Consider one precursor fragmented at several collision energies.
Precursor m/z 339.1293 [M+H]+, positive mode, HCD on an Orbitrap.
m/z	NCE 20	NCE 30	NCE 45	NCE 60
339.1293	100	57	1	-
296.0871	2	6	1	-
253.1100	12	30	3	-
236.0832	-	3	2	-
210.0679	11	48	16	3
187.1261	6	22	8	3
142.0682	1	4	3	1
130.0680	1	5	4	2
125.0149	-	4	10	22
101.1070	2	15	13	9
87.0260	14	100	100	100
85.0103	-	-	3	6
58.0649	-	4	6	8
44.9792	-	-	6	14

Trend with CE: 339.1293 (C17H24ClN2OS+) dominant early, 87.0260 (C4H7S+) dominant late.
FORMULA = C17H23ClN2OS
SMILES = O=C(Cc1ccccc1Cl)N1CCCN(C2CCSC2)CC1
